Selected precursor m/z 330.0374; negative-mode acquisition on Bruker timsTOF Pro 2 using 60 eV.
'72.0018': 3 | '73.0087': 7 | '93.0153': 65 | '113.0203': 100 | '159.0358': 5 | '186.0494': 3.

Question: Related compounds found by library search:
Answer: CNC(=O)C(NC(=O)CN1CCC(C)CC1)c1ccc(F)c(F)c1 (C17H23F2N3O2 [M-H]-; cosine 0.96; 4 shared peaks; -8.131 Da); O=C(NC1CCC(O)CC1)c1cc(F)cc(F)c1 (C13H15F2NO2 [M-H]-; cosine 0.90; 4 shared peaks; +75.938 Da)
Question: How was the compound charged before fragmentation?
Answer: [M-H]-
Question: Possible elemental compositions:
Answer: C12H11F2N3O4S (+2.5 ppm), C11H16ClF2NO4S (-3.0 ppm), C11H14Cl2F3N3O (-5.8 ppm), C11H14F4NO2PS (+8.4 ppm), C10H19FNO4PS2 (-9.2 ppm); 93 CHNOPSFCl formulas within 10 ppm
Question: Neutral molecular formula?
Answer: C12H11F2N3O4S
Question: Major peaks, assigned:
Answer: 113.0203 C6H3F2-; 73.0087 C6H-
Question: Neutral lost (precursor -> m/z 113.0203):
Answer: C6H7N3O4S
Question: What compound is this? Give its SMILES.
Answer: COC(=O)Cn1cc(NS(=O)(=O)c2ccc(F)cc2F)cn1
Question: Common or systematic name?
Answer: methyl 2-[4-(2,4-difluorobenzenesulfonamido)-1H-pyrazol-1-yl]acetate
